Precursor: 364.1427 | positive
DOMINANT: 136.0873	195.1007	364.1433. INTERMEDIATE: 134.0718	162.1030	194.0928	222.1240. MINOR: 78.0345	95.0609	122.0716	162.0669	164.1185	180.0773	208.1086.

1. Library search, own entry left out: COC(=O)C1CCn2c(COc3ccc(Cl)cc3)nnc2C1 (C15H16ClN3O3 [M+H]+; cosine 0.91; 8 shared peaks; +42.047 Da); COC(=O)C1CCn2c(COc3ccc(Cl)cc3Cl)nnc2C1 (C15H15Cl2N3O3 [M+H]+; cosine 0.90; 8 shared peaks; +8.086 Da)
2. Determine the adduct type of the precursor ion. [M+H]+
3. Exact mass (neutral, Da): 363.1350
4. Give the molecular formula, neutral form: C18H22ClN3O3
5. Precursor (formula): C18H23ClN3O3+
6. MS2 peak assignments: 222.1240 C11H16N3O2+; 208.1086 C10H14N3O2+; 194.0928 C9H12N3O2+; 180.0773 C8H10N3O2+; 162.1030 C9H12N3+; 136.0873 C7H10N3+; 134.0718 C7H8N3+
7. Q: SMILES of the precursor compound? COC(=O)C1CCn2c(CCCOc3ccc(Cl)cc3C)nnc2C1
8. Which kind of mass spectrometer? Bruker timsTOF Pro 2
9. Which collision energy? 20/40/60 eV combined
10. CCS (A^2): 180.9
